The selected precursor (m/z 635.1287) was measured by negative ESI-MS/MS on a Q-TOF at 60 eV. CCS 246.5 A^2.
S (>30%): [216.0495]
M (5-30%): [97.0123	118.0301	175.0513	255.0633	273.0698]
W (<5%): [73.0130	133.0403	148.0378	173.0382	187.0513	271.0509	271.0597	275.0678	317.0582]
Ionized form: [2M-H]-. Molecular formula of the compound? C15H14N2O4S. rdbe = 10. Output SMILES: Cc1csc(C(=O)Nc2ccc(C(=O)NCC(=O)O)cc2)c1.
